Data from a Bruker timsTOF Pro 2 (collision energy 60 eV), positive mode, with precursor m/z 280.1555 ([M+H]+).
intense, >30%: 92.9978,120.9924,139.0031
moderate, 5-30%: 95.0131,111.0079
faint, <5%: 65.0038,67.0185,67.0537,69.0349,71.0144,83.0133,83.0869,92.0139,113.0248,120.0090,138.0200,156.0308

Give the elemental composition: C15H21NO4. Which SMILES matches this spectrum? CC(C)N(C(=O)c1cc(C(=O)O)co1)C1CC(C)(C)C1.
